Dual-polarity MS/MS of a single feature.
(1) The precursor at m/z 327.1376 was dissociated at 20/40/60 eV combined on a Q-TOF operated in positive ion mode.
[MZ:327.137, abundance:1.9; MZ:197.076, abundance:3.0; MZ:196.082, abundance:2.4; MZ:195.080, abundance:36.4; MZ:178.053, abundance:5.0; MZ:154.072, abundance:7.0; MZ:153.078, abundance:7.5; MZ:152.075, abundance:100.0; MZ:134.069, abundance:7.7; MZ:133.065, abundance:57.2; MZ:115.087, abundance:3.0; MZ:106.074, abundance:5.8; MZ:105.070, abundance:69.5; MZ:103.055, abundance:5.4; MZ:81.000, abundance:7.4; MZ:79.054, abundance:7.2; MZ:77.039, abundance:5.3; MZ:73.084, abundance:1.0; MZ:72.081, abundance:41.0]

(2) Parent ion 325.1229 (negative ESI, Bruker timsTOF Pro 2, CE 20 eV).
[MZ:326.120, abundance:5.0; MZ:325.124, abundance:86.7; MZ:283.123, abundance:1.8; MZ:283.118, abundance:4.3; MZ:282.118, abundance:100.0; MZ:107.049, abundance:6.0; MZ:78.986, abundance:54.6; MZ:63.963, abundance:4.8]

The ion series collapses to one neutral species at 326.1303 from 327.1376 as [M+H]+; 326.1302 from 325.1229 as [M-H]-.
Which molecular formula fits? C15H22N2O4S
Major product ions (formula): from the [M+H]+ precursor, 195.080 C6H15N2O3S+, 152.075 C5H14NO2S+, 133.065 C9H9O+, 105.070 C8H9+, 72.081 C4H10N+
Chemical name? 3-(2-methanesulfonyl-2-methylpropyl)-1-(5-methyl-2,3-dihydro-1-benzofuran-3-yl)urea
Tentative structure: Cc1ccc2c(c1)C(NC(=O)NCC(C)(C)S(C)(=O)=O)CO2
